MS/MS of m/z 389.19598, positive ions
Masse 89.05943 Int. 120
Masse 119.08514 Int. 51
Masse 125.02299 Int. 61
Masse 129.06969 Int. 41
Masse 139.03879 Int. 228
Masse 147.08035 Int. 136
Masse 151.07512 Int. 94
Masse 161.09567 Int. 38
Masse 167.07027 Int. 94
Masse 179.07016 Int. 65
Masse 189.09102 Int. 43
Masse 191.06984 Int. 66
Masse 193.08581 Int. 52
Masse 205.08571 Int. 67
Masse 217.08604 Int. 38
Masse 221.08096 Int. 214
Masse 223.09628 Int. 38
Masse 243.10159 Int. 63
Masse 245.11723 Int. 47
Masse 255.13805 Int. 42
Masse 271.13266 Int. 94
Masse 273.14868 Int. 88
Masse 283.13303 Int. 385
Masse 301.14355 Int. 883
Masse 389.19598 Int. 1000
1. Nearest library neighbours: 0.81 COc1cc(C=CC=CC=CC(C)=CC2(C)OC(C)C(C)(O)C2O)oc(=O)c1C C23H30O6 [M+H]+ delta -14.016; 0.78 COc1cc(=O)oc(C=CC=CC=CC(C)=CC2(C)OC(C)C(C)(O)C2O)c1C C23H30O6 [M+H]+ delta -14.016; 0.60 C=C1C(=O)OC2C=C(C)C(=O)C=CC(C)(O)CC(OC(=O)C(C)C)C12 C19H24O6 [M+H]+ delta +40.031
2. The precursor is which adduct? [M+H]+
3. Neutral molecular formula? C22H28O6
4. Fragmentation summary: 301.14355 C18H21O4+, 283.13303 C18H19O3+, 147.08035 C10H11O+, 139.03879 C7H7O3+, 89.05943 C4H9O2+
5. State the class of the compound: Pyrans / Pyranones and derivatives
6. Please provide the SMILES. COc1cc(=O)oc(C=CC=CC=CC=CC2(C)OC(C)C(C)(O)C2O)c1C
7. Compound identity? 7-desmethylcitreoviridin
8. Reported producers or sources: Aspergillus terreus
9. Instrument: Orbitrap ID-X
10. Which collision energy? NCE 20%
